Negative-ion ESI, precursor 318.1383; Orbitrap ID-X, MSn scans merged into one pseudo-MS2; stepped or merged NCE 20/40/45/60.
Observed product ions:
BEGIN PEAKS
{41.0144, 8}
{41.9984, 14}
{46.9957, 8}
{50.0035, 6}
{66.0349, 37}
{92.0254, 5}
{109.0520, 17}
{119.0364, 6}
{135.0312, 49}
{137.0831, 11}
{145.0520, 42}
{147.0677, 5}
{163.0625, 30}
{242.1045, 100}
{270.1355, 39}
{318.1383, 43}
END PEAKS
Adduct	[M-H]-
Fragments	270.1355 C14H16N5O-, 242.1045 C12H12N5O-, 145.0520 C7H5N4-, 135.0312 C5H3N4O-, 66.0349 C4H4N-
Neutral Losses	CH4S (methanethiol) to 270.1355
Formula	C15H21N5OS
Groups	amide, thioether
Smiles	CSCCC(C(=O)Nc1n[nH]c(C2CCC2)n1)n1cccc1
